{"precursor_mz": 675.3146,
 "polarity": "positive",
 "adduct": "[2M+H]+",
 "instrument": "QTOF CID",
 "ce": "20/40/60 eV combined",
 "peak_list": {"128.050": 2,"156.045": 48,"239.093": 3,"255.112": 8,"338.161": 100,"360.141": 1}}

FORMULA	C18H19N5O2
SMILES	COC1CC(c2nncn2C)N(C(=O)c2cncc3ccccc23)C1
